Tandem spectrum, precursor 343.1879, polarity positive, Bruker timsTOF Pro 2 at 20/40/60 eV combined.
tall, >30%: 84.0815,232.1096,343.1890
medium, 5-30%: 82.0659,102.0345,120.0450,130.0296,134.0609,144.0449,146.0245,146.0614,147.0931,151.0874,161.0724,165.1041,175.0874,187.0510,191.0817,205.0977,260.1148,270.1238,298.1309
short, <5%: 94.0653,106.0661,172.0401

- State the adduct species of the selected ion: [M+H]+
- Give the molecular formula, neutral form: C17H22N6O2
- Enter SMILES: CCNC(=O)c1ccc(NC(=O)c2cn(C3CCNCC3)nn2)cc1
- Compound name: N-[4-(ethylcarbamoyl)phenyl]-1-(piperidin-4-yl)-1H-1,2,3-triazole-4-carboxamide
